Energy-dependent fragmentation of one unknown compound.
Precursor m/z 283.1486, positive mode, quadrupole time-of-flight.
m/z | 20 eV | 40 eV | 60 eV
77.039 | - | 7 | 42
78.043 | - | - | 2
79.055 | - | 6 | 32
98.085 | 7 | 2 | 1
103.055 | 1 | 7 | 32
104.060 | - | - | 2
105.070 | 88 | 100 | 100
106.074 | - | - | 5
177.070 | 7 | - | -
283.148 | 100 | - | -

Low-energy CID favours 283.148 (C14H23N2O2S+), whereas high-energy CID favours 105.070 (C8H9+).
1. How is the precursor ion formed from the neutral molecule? [M+H]+
2. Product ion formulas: 105.070 C8H9+, 103.055 C8H7+, 79.055 C6H7+, 77.039 C6H5+
3. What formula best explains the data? C14H22N2O2S
4. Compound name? 1-methanesulfonyl-4-[(2-methylphenyl)methyl]-1,4-diazepane
5. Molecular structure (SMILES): Cc1ccccc1CN1CCCN(S(C)(=O)=O)CC1
